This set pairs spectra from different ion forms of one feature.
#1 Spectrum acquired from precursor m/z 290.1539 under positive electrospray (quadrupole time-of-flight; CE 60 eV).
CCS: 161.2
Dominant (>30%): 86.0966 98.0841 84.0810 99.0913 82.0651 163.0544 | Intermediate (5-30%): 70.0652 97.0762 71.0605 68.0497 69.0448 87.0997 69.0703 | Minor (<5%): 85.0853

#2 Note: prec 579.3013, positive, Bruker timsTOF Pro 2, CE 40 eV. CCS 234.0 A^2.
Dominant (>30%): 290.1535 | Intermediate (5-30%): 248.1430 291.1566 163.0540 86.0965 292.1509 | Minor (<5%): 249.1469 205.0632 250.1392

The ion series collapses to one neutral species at 289.1466 from 290.1539 as [M+H]+, 289.1470 from 579.3013 as [2M+H]+.
Anyone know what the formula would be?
C12H23N3O3S
Major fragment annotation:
from the [M+H]+ precursor, 99.0913 C5H11N2+, 98.0841 C5H10N2+, 86.0966 C5H12N+, 84.0810 C5H10N+, 82.0651 C5H8N+
Structure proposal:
CC(=O)N1CCCN(S(=O)(=O)N2CCCCC2)CC1
